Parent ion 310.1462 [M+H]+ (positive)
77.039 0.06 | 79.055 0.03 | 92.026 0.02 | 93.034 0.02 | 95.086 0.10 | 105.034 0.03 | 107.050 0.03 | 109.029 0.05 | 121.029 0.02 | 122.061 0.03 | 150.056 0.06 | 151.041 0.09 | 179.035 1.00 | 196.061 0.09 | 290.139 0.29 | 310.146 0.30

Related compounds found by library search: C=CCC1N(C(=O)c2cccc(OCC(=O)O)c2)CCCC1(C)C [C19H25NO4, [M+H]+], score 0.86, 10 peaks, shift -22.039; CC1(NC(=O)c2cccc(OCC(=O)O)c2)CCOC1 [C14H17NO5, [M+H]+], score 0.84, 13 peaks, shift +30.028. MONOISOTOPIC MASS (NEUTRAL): 309.1376. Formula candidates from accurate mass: C16H20FNO4 (+4.2 ppm), C9H23N7OS2 (-5.3 ppm), C13H24FNO4S (-6.7 ppm); 29 CHNOPSFCl formulas within 10 ppm. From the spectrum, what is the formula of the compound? C16H20FNO4. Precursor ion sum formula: C16H21FNO4+. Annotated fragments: 290.139 C16H20NO4+; 196.061 C9H10NO4+; 179.035 C9H7O4+; 95.086 C7H11+; 79.055 C6H7+; 77.039 C6H5+. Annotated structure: OC(=O)COc1cccc(C(=O)NCC2CCCC(F)C2)c1. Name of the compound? 2-(3-{[(3-fluorocyclohexyl)methyl]carbamoyl}phenoxy)acetic acid. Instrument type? Bruker timsTOF Pro 2. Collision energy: 20/40/60 eV combined.
